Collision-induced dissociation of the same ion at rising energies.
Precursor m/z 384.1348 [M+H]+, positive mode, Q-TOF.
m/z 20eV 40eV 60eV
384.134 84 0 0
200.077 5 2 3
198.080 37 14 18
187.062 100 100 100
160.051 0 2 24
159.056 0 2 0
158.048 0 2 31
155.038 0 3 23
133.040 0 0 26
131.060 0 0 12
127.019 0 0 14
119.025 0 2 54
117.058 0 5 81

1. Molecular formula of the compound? C18H18ClN7O
2. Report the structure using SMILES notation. O=C(Nc1ccc(-n2cccn2)nc1)N1CCN(c2ccncc2Cl)CC1
